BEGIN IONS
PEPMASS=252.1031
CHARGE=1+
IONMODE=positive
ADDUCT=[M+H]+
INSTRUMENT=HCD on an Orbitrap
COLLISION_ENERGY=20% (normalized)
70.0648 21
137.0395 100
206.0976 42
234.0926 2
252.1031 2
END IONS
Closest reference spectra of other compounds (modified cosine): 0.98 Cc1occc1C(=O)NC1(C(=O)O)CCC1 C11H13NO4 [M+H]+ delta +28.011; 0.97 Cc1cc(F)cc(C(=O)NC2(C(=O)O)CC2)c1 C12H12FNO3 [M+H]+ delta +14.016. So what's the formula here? C13H14FNO3. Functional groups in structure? carboxylic acid; amide; benzene ring; aryl fluoride. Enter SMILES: C(=O)(NC1(C(=O)O)CCC1)c1cc(C)cc(F)c1.
